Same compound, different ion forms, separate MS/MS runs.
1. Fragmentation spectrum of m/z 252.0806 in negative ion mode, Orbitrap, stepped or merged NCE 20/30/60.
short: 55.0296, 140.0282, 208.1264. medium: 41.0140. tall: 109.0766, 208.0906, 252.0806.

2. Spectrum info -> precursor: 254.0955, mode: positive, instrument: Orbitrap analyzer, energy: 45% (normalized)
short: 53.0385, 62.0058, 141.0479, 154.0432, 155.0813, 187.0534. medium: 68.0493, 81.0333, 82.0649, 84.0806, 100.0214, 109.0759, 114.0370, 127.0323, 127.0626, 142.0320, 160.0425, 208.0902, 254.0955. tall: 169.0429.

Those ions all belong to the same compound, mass 253.0879 from 252.0806 as [M-H]-, 253.0882 from 254.0955 as [M+H]+.
FORMULA	C11H15N3O2S
FRAGMENTS	from the [M-H]- precursor, 208.0906 C10H14N3S-
SMILES	O=C(O)C1CCCN(c2nc(C3CC3)ns2)C1
